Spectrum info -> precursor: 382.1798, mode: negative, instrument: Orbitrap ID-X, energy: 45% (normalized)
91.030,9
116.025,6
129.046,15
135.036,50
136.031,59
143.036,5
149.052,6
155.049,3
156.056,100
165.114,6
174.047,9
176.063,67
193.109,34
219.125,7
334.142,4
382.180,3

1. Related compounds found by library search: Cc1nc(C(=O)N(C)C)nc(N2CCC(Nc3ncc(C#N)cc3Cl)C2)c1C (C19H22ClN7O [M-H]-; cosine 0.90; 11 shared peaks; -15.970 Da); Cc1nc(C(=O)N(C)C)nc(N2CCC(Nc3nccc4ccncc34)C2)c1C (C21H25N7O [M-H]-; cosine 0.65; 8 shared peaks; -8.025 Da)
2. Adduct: [M-H]-
3. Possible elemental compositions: C19H22FN7O (+0.2 ppm), C17H31ClFNO5 (-1.1 ppm), C21H26ClN5 (-1.6 ppm), C18H32ClF2NOS (+2.5 ppm), C16H23F2N7O2 (-2.7 ppm); 33 CHNOPSFCl formulas within 5 ppm
4. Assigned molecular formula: C19H22FN7O
5. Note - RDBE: 12
6. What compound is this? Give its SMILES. Cc1nc(C(=O)N(C)C)nc(N2CCC(Nc3ncc(C#N)cc3F)C2)c1C
